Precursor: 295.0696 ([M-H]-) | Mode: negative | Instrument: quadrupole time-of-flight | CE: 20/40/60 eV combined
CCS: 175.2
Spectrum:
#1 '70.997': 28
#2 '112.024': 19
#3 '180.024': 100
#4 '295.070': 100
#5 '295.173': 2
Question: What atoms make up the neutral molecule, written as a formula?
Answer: C12H16N4OS2
Question: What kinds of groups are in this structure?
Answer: amide; thiazole
Question: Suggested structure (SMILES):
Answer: Cc1nc(C)c(C(=O)Nc2nnc(CC(C)C)s2)s1
